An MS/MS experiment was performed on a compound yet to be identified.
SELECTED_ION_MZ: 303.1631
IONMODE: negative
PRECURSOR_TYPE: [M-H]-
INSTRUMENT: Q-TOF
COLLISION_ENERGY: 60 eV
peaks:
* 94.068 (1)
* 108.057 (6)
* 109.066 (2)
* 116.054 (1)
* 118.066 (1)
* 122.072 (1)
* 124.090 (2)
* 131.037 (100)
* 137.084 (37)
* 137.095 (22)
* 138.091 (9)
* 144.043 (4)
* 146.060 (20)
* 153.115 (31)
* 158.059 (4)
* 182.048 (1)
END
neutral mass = 304.1699
precursor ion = C16H20FN4O-
fragments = 158.059 C10H8NO-, 153.115 C7H13N4-, 146.060 C9H8NO-, 137.084 C6H9N4-
formula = C16H21FN4O
rdbe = 8
groups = amide, benzene ring, aryl fluoride
smiles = CC(C(=O)NCc1n[nH]c(C(C)(C)C)n1)c1ccccc1F
